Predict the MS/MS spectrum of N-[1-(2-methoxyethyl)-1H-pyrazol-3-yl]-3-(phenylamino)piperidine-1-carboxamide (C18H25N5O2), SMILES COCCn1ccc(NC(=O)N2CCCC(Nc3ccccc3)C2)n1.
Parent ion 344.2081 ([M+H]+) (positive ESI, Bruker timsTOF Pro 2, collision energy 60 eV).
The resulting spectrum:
69.009 3 C2HN2O+
77.039 3 C6H5+
81.045 22 C4H5N2+
82.041 3 C3H4N3+
84.081 55 C5H10N+
93.045 5 C5H5N2+
106.066 6 C7H8N+
108.056 17 C5H6N3+
109.040 5 C5H5N2O+
110.035 22 C4H4N3O+
118.041 11 C6H4N3+
130.066 3 C9H8N+
136.051 100 C6H6N3O+
168.078 8 C7H10N3O2+
Ion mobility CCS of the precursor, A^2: 179.3
